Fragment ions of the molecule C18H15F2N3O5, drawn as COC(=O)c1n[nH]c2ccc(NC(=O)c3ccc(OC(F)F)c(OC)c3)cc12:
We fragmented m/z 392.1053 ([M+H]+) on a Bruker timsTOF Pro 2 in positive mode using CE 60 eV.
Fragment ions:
151.040 Th / 1.00
119.013 Th / 0.30 "C7H3O2+"
201.037 Th / 0.27 "C9H7F2O3+"
123.045 Th / 0.18
236.046 Th / 0.10
77.039 Th / 0.09 "C6H5+"
180.045 Th / 0.08 "C9H7FNO2+"
95.029 Th / 0.08
110.017 Th / 0.07
173.041 Th / 0.07 "C8H7F2O2+"
104.026 Th / 0.05
251.069 Th / 0.04
Collision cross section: 197.2
